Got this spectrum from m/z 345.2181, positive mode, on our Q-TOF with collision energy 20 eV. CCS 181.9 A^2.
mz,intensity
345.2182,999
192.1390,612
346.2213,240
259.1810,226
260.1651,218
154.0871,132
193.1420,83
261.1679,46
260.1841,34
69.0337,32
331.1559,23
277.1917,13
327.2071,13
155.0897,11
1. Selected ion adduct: [M+H]+
2. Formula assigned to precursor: C20H29N2O3+
3. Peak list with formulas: 260.1651 C16H22NO2+; 259.1810 C16H23N2O+; 192.1390 C12H18NO+
4. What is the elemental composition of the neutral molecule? C20H28N2O3
5. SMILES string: N1(C(=O)CCCNC(=O)C2CC2)CCCC1Cc1ccccc1OC
6. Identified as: N-(4-{2-[(2-methoxyphenyl)methyl]pyrrolidin-1-yl}-4-oxobutyl)cyclopropanecarboxamide
